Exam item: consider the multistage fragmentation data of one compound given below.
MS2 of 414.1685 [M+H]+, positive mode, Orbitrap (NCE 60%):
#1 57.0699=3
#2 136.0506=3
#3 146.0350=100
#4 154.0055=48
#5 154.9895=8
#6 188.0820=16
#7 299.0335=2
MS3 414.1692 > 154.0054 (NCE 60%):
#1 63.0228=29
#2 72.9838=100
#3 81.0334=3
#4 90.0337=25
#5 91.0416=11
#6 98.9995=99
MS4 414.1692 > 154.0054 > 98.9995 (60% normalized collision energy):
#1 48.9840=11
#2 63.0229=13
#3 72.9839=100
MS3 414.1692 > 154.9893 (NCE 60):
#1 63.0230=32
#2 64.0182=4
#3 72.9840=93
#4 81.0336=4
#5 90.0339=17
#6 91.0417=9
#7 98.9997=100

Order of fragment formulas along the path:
C21H25ClN5O2+ -(C14H20N4O)-> C7H5ClNO+ -(C2HNO)-> C5H4Cl+
- Empirical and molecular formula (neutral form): C21H24ClN5O2
- Molecular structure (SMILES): CC(C)CNC(=O)c1ccc(NC(=O)c2cnc3c(cnn3C(C)C)c2)cc1Cl
